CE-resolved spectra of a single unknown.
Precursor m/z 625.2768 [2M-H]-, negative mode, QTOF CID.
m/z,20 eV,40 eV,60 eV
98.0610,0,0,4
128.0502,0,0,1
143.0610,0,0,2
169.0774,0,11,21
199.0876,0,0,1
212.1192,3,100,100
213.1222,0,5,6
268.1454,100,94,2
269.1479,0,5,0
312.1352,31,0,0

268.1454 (C16H18N3O-) rules the low-energy spectrum, and 212.1192 (C13H14N3-) rules the high-energy one.
Fragment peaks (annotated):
312.1352 C17H18N3O3-, 268.1454 C16H18N3O-, 212.1192 C13H14N3-, 169.0774 C11H9N2-
Formula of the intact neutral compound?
C17H19N3O3
Please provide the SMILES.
CC(C(=O)O)C(=O)N1CCN(c2cncc3ccccc23)CC1
